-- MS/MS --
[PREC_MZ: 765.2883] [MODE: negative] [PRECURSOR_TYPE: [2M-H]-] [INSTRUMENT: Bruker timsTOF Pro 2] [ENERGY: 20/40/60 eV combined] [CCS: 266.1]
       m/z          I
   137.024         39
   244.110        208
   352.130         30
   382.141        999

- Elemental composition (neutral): C20H21N3O5
- MS2 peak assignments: 382.141 C20H20N3O5-, 244.110 C13H14N3O2-, 137.024 C7H5O3-
- What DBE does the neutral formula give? 12
- Name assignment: N-[2-(1,3-dioxaindan-5-yloxy)ethyl]-1,2-dimethyl-3-oxo-1,2,3,4-tetrahydroquinoxaline-6-carboxamide
- Structure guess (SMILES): CC1C(=O)Nc2cc(C(=O)NCCOc3ccc4c(c3)OCO4)ccc2N1C
